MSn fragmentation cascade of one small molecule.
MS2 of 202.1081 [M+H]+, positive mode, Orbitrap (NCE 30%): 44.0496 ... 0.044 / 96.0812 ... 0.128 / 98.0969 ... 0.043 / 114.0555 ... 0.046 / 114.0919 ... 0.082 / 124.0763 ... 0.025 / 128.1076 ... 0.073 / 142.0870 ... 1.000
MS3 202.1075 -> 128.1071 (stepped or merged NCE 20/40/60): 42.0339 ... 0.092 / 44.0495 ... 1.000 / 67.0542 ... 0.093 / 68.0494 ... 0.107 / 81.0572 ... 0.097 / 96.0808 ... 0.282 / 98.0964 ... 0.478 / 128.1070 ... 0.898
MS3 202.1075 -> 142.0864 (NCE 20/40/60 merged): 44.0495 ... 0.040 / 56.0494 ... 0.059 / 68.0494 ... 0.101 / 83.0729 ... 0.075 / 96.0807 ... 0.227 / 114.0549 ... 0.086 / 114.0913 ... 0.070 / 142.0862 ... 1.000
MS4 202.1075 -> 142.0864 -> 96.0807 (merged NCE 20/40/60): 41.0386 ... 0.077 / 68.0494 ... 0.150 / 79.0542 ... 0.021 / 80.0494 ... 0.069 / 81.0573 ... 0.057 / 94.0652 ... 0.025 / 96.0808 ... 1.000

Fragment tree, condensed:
C9H16NO4+ -(C2H2O3)-> C7H14NO+
C9H16NO4+ -(C2H4O2)-> C7H12NO2+ -(CH2O2)-> C6H10N+
{"formula": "C9H15NO4", "smiles": "COC1CCCCN(CC(=O)O)C1=O", "name": "2-(3-methoxy-2-oxoazepan-1-yl)acetic acid"}
